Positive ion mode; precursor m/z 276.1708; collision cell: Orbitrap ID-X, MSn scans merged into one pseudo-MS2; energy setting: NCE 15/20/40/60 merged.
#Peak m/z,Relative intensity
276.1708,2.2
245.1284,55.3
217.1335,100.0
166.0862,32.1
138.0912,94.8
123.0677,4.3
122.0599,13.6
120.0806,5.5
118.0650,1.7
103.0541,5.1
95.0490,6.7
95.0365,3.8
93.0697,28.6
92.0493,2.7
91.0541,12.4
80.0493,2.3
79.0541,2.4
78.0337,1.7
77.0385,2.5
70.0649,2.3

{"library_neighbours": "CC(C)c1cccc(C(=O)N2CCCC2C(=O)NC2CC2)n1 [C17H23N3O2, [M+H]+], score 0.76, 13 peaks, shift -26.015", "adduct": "[M+H]+", "neutral_mass": "275.1634", "candidate_formulas": "C15H21N3O2 (+0.5 ppm), C12H22FN3O3 (-3.6 ppm), C10H22ClN7 (+3.6 ppm); 4 CHNOPSFCl formulas within 5 ppm", "formula": "C15H21N3O2", "smiles": "CNC(=O)C1CCCN1C(=O)c1ccc(C(C)C)cn1"}
